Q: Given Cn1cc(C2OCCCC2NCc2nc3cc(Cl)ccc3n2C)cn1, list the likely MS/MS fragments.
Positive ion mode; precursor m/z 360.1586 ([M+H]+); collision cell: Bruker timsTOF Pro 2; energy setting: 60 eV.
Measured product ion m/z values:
mz,intensity
95.061,999
99.000,45
109.076,184
117.058,45
123.055,50
126.011,84
130.065,58
131.063,58
132.069,53
137.071,130
144.069,106
165.102,81
167.037,175
179.038,443
